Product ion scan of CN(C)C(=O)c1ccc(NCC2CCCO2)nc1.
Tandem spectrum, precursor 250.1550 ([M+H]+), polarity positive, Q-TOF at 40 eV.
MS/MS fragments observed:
+++ (> 30 %):
121.040 [C6H5N2O+]	123.056 [C6H7N2O+]	135.056 [C7H7N2O+]	166.098 [C8H12N3O+]	178.098 [C9H12N3O+]
++ (5–30 %):
67.055 [C5H7+]	72.044 [C3H6NO+]	78.034 [C5H4N+]	85.065 [C5H9O+]	93.045 [C5H5N2+]	97.077	106.029 [C6H4NO+]	149.072 [C8H9N2O+]	190.098 [C10H12N3O+]	205.097 [C11H13N2O2+]	250.155 [C13H20N3O2+]
CCS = 160.2
